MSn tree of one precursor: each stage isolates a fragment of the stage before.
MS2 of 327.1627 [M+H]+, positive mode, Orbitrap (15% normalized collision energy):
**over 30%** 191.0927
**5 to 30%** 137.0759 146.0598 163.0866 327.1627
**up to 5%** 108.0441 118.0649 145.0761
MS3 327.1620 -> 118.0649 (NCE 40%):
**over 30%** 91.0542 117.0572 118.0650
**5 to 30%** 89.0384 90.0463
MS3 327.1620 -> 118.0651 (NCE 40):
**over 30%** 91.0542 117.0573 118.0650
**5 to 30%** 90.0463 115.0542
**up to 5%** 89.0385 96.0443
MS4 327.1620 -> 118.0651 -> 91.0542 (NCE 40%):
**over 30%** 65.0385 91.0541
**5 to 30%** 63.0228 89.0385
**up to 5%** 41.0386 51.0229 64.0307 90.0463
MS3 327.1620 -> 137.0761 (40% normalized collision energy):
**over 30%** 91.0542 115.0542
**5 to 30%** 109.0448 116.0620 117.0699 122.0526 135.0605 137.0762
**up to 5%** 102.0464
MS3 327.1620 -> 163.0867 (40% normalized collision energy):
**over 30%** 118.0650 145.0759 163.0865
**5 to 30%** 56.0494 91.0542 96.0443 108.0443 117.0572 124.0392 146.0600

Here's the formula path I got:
C18H20FN4O+ -(C9H10N4O)-> C9H10F+
1. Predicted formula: C18H19FN4O
2. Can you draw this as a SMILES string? Cc1cc(F)ccc1C(C)n1cc(CC(O)c2ccccn2)nn1
